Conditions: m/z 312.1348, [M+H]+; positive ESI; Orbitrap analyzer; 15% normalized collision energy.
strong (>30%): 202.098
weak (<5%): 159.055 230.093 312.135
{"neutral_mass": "311.1270", "candidate_formulas": "C10H23ClN5O2P (-0.9 ppm), C17H17N3O3 (+1.7 ppm), C14H21ClF3NO (+3.7 ppm), C12H18ClN7O (+4.5 ppm); 17 CHNOPSFCl formulas within 5 ppm", "formula": "C17H17N3O3", "smiles": "O=C(Cc1[nH]nc2ccccc12)N1CCOCC1c1ccco1"}
